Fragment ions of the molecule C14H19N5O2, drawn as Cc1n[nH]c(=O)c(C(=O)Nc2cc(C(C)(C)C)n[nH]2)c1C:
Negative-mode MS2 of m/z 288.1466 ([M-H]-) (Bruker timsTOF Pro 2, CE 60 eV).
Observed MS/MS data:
148.052 100 C7H6N3O-
149.059 29
164.083 26 C8H10N3O-
138.103 8 C7H12N3-
123.056 7 C6H7N2O-
122.072 2 C6H8N3-
